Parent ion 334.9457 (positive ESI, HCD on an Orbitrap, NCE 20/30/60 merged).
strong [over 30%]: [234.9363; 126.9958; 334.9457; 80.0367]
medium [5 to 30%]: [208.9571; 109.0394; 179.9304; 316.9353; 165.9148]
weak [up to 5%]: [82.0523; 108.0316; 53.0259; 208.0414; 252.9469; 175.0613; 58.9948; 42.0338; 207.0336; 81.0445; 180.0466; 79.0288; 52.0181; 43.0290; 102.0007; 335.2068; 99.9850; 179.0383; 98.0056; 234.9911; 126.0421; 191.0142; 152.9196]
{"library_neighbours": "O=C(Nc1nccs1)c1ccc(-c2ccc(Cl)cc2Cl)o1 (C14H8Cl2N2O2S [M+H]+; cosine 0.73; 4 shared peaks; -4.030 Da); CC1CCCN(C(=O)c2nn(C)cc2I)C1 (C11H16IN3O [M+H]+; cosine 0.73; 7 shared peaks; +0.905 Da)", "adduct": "[M+H]+", "formula": "C8H7IN4OS", "precursor_ion": "C8H8IN4OS+", "fragments": "234.9363 C5H4IN2O+, 208.9571 C4H6IN2+, 126.9958 C4H3N2OS+, 109.0394 C5H5N2O+, 80.0367 C4H4N2+", "name": "4-iodo-1-methyl-N-(1,3-thiazol-2-yl)-1H-pyrazole-5-carboxamide", "smiles": "Cn1ncc(I)c1C(=O)Nc1nccs1"}
